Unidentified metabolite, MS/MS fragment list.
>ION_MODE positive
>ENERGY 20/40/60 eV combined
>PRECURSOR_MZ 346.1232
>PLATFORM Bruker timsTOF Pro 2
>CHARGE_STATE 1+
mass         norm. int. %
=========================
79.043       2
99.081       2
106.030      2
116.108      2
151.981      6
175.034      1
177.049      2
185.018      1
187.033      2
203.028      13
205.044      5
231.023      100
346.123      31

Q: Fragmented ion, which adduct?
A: [M+H]+
Q: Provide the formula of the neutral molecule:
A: C17H19N3O3S
Q: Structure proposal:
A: O=C(Nc1ccsc1C(=O)NC1CCCOCC1)c1ccncc1
Q: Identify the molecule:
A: N-{2-[(oxepan-4-yl)carbamoyl]thiophen-3-yl}pyridine-4-carboxamide
